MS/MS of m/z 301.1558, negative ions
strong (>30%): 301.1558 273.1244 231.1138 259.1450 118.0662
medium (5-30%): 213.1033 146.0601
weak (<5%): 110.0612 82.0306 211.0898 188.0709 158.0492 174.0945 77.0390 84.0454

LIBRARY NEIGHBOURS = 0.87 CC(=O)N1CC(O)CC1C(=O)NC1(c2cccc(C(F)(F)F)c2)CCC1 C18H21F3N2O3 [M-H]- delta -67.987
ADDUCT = [M-H]-
CANDIDATE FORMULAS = C17H22N2O3 (+0.1 ppm), C8H24FN6O3P (-0.3 ppm), C14H26ClF3O (+2.1 ppm); 22 CHNOPSFCl formulas within 10 ppm
FORMULA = C17H22N2O3
FRAGMENTS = 273.1244 C15H17N2O3-, 259.1450 C15H19N2O2-, 231.1138 C13H15N2O2-
NEUTRAL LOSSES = C2H4 (ethylene) to 273.1244, C2H2O (ketene) to 259.1450
SMILES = O=C(C)N1CC(O)CC1C(=O)NC1(c2ccccc2)CCC1
NAME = (2R,4R)-1-acetyl-4-hydroxy-N-(1-phenylcyclobutyl)pyrrolidine-2-carboxamide
INSTRUMENT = Bruker timsTOF Pro 2
COLLISION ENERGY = stepped 20/40/60 eV
CCS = 182.1
